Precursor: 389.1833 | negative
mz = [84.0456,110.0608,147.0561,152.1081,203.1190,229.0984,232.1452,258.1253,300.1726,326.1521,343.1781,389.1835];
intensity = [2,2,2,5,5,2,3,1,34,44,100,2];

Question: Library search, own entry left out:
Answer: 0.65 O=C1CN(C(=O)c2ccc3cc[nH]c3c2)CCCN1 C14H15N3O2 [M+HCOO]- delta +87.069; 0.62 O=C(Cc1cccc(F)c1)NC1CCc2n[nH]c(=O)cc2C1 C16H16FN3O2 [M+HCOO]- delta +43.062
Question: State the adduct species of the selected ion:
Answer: [M+HCOO]-
Question: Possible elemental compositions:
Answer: C18H24N4O3 (+0.7 ppm), C17H28O7 (+4.6 ppm), C11H29N4O6P (+7.6 ppm); 44 CHNOPSFCl formulas within 10 ppm
Question: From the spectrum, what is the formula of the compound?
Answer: C18H24N4O3
Question: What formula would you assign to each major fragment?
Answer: 343.1781 C18H23N4O3-; 326.1521 C18H20N3O3-; 300.1726 C17H22N3O2-; 203.1190 C12H15N2O-; 152.1081 C9H14NO-
Question: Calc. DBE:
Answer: 9
Question: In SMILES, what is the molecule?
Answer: NC(=O)Nc1cccc(CNC(=O)C2CCCN(C(=O)C3CC3)C2)c1
Question: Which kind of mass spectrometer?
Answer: Bruker timsTOF Pro 2
Question: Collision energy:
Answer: stepped 20/40/60 eV
Question: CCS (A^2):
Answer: 191.6
